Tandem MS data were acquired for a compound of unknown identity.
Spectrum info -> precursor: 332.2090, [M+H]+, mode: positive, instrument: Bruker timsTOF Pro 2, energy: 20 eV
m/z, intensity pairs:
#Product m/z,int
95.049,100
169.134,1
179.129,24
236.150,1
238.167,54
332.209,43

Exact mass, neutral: 331.2008
Deduce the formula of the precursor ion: C17H26N5O2+
What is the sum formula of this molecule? C17H25N5O2
Structure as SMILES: Cc1ccc(CN(C)C(=O)CN2CCCC(Cn3cncn3)C2)o1
